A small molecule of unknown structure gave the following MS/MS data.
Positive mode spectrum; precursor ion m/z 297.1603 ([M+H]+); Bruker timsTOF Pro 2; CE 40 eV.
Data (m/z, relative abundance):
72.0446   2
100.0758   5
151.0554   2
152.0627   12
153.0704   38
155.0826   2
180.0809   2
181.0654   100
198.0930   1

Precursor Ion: C18H21N2O2+
Formula: C18H20N2O2
Rdbe: 10
Groups: amide, benzene ring
Smiles: c1(-c2ccccc2)ccc(C(=O)NCCC(=O)N(C)C)cc1
